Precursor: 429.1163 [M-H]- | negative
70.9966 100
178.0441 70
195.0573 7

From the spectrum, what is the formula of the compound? C21H23ClN4O2S
Which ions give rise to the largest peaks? 178.0441 C8H8N3S-
Anyone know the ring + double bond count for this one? 12
Give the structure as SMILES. C(=O)(NCC1(c2cccc(Cl)c2)CCOCC1)c1sc(-c2cnn(C)c2)nc1C
MS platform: Bruker timsTOF Pro 2
Which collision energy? 40 eV
Collision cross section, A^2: 211.1
